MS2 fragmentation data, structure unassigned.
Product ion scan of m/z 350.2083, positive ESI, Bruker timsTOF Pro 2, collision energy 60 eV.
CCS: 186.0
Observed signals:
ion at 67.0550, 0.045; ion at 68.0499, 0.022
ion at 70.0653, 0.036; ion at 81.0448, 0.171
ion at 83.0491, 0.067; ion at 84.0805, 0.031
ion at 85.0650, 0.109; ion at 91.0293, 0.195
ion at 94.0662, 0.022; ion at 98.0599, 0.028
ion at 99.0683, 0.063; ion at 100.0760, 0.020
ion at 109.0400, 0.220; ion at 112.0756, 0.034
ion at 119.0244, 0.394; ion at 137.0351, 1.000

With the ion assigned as [M+H]+, the free molecule has mass 350.2083 - 1.0073 = 349.2010.
At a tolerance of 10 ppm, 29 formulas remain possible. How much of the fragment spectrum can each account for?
C18H27N3O4 +2.5 ppm, 93%
C16H24FN7O -4.6 ppm, 54%
C11H24FN9O3 +6.9 ppm, 30%
C13H25F2N7O2 -7.9 ppm, 30%
C16H26F3N3O2 +9.5 ppm, 30%
We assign C18H27N3O4, which fits the MS/MS peaks best (+2.5 ppm; RDBE = 7).
Fragments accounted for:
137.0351 C6H5N2O2+, loss of C12H23NO2
119.0244 C6H3N2O+, loss of C12H25NO3
109.0400 C5H5N2O+, loss of C13H23NO3
99.0683 C5H9NO+, loss of C13H19N2O3
91.0293 C5H3N2+, loss of C13H25NO4
85.0650 C5H9O+, loss of C13H19N3O3
83.0491 C5H7O+, loss of C13H21N3O3
81.0448 C4H5N2+, loss of C14H23NO4
67.0550 C5H7+, loss of C13H21N3O4
Annotation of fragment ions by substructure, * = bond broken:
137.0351 *Oc1ncccc1NC(*)=O
119.0244 *C(=O)Nc1cccnc1*
109.0400 *Nc1cccnc1O*
91.0293 *Nc1cccnc1*
Answer: C18H27N3O4, C(C1CCCO1)N(CC1CCCO1)C(=O)Nc1cccnc1OCC
